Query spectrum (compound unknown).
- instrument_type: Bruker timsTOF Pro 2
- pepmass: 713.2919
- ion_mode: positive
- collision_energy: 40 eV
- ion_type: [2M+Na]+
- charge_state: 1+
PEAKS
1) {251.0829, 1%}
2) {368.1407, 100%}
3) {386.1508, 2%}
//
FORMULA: C18H23N3O2S
GROUPS: aniline nitrogen, sulfonamide, benzene ring, pyrazole
SMILES: Cc1nn(CC2CCC2)c(C)c1S(=O)(=O)N1CCc2ccccc21
NAME: 1-{[1-(cyclobutylmethyl)-3,5-dimethyl-1H-pyrazol-4-yl]sulfonyl}-2,3-dihydro-1H-indole
